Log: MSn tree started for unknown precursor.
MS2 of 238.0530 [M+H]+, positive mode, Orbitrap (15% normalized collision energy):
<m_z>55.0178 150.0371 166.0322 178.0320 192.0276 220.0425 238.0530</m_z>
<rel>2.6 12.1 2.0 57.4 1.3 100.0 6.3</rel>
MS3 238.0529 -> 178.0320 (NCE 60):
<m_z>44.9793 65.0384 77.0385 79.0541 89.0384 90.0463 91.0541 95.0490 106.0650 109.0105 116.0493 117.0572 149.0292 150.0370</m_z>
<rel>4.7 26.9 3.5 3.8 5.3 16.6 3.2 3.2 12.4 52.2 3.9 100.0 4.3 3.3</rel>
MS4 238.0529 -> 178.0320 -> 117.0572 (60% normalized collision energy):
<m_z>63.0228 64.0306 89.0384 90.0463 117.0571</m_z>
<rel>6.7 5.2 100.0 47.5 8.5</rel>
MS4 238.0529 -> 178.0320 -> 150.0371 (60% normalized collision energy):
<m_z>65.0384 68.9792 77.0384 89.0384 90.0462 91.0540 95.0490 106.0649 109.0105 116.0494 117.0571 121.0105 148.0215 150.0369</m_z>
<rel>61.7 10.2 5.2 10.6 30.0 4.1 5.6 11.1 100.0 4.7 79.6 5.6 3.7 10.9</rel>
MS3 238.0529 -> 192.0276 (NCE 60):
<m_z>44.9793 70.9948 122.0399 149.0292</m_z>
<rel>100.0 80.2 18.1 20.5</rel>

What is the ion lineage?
C11H12NO3S+ -(C2H4O2)-> C9H8NOS+ -(CHOS)-> C8H7N+
C11H12NO3S+ -(C2H4O2)-> C9H8NOS+ -(CO)-> C8H8NS+
Formula	C11H11NO3S
Smiles	O=C(O)CCN1C(=O)CSc2ccccc21
